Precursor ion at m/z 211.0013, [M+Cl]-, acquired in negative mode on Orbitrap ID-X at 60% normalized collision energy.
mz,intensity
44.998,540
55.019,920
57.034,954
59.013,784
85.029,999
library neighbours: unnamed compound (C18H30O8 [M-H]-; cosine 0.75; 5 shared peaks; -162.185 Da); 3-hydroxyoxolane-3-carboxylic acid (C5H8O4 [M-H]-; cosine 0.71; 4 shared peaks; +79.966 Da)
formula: C6H8O6
diagnostic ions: 59.013 = acetate or sugar cross-ring ion
class: Lactones / Gamma butyrolactones
np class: Carbohydrates / Saccharides / Monosaccharides
groups: lactone; aldehyde; alcohol
smiles: O=CC(O)C1OC(=O)C(O)C1O
name: D-Glucurono-3,6-lactone
reported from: Homo sapiens
